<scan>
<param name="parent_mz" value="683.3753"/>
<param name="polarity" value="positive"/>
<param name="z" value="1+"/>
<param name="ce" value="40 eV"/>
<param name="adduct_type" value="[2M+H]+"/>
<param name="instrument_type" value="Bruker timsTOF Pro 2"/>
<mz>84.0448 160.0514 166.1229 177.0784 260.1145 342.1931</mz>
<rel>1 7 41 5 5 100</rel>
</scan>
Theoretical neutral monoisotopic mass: 341.1852
Give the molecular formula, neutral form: C18H23N5O2
SMILES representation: N(C(=O)c1ccc2c(c1)nnn2C)C1CC(=O)N(C2CCCCC2)C1
Name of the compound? N-(1-cyclohexyl-5-oxopyrrolidin-3-yl)-1-methyl-1H-1,2,3-benzotriazole-5-carboxamide
